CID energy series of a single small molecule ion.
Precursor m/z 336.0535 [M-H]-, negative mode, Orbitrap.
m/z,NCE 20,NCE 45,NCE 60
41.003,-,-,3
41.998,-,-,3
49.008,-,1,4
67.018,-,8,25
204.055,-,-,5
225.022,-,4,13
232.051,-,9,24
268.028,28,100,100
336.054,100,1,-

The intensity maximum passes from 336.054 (C18H11ClN3O2-) at low energy to 268.028 (C14H7ClN3O-) at high energy.
{"fragments": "268.028 C14H7ClN3O-; 232.051 C14H6N3O-; 225.022 C13H6ClN2-; 67.018 C4H3O-", "formula": "C18H12ClN3O2", "smiles": "O=C(Nc1ccc(Cl)c(-c2nc3ccccc3[nH]2)c1)c1ccco1"}
